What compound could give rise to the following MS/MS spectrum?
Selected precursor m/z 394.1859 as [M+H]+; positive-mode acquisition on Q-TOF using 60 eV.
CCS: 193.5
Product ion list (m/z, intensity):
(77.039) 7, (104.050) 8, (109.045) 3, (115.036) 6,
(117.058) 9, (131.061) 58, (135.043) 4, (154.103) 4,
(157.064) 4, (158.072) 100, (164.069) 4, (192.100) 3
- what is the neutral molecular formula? C19H22F3N5O
- Can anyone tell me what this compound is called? N-[(1-phenyl-1H-1,2,4-triazol-5-yl)methyl]-9-(trifluoromethyl)-6-azaspiro[3.5]nonane-6-carboxamide
- Elucidated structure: O=C(NCc1ncnn1-c1ccccc1)N1CCC(C(F)(F)F)C2(CCC2)C1
